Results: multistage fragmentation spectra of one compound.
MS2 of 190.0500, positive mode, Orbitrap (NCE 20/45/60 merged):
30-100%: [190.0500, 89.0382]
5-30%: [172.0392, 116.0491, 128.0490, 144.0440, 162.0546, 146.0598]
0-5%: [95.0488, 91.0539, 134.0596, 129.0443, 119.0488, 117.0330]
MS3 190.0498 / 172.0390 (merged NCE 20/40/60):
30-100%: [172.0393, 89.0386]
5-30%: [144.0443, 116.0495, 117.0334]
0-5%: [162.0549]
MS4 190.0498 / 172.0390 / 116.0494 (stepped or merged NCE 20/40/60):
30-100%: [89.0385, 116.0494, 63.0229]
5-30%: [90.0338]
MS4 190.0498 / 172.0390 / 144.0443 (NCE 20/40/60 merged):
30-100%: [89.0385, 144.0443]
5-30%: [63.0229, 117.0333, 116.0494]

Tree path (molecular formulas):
C10H8NO3+, minus H2O gives C10H6NO2+, minus C2O2 gives C8H6N+
C10H8NO3+, minus H2O gives C10H6NO2+, minus CO gives C9H6NO+
{"adduct": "[M+H]+", "formula": "C10H7NO3", "class": "Isoquinolines and derivatives", "smiles": "O=C(O)c1c[nH]c(=O)c2ccccc12"}
